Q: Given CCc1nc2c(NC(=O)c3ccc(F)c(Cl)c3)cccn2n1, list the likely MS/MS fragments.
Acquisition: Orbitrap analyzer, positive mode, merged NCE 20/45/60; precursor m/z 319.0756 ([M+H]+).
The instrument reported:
less abundant, 5-30%: 118.040 156.996 238.065 246.023 273.034
abundant, above 30% of base peak: 156.985 301.065 319.076
